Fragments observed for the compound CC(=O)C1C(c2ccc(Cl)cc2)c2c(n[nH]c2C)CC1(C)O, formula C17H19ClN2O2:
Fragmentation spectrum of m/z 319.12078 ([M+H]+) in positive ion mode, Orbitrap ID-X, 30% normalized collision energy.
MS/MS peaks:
259.09964 (100), 121.07555 (17), 139.08614 (14), 192.12524 (13), 180.98393 (11), 261.07883 (8), 319.12068 (8), 301.11077 (6), 43.01758 (6), 121.08792 (5), 191.11748 (3)
